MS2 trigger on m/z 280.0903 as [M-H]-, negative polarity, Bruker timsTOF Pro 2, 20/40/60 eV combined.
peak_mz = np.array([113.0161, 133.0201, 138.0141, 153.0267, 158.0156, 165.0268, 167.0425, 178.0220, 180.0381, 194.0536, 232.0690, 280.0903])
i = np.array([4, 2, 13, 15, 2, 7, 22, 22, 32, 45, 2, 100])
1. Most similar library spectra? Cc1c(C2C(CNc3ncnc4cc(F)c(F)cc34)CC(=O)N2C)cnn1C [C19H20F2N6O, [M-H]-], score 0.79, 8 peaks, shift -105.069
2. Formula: C13H13F2N3O2
3. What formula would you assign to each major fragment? 194.0536 C9H6F2N3-, 180.0381 C8H4F2N3-, 178.0220 C8H2F2N3-, 167.0425 C8H5F2N2-, 165.0268 C8H3F2N2-
4. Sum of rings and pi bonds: 8
5. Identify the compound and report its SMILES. OC1(CNc2ncnc3cc(F)c(F)cc23)CCOC1
